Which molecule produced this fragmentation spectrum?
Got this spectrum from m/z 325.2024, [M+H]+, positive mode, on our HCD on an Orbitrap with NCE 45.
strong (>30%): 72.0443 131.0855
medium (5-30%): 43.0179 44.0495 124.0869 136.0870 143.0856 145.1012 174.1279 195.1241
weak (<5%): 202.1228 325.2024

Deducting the [M+H]+ adduct from the precursor gives 325.2024 - 1.0073 = 324.1951 Da.
Entry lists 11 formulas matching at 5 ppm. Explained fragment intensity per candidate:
C19H24N4O +0.3 ppm, 100%
C9H22F2N10O +1.6 ppm, 84%
C19H32S2 +1.8 ppm, 49%
C16H25FN4O2 -3.2 ppm, 100%
C17H29N2O2P -4.8 ppm, 75%
Rather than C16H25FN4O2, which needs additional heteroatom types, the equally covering C19H24N4O is selected (+0.3 ppm, RDBE 10).
How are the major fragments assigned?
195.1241 C9H15N4O+, loss of C10H10
143.0856 C11H11+, loss of C8H14N4O
131.0855 C10H11+, loss of C9H14N4O
124.0869 C6H10N3+, loss of C13H15NO
72.0443 C3H6NO+, loss of C16H19N3
Portions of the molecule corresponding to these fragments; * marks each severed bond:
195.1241 *N(C)C(=O)Cn1nnc2c1CCCC2
131.0855 *C1CCCc2ccccc21
124.0869 *n1nnc2c1CCCC2
72.0443 *CC(=O)N(*)C
With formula C19H24N4O, the structure that explains the spectrum is CN(C(=O)Cn1nnc2c1CCCC2)C1CCCc2ccccc21.
